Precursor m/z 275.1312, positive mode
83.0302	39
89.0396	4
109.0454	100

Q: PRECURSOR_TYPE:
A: [M+H]+
Q: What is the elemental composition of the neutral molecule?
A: C14H15FN4O
Q: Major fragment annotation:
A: 109.0454 C7H6F+
Q: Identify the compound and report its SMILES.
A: C1(N(Cc2ccc(F)cc2)C(=O)Cn2ccnn2)CC1
Q: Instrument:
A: Bruker timsTOF Pro 2
Q: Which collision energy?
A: 60 eV
